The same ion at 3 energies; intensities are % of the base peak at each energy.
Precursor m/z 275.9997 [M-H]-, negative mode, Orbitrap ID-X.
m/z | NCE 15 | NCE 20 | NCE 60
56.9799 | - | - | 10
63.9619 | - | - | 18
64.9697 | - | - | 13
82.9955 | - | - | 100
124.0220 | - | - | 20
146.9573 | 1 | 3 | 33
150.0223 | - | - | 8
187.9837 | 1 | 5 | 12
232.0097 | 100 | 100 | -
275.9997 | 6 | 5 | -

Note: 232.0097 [C8H10NO3S2-] is the top peak at low CE, replaced by 82.9955 [C4H3S-] once the energy is high.
1. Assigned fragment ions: 232.0097 C8H10NO3S2-, 187.9837 C6H6NO2S2-, 146.9573 C4H3O2S2-, 82.9955 C4H3S-, 64.9697 HO2S-, 63.9619 O2S-
2. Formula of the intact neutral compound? C9H11NO5S2
3. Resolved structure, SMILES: S(=O)(=O)(c1csc(C(=O)O)c1)N1CCOCC1
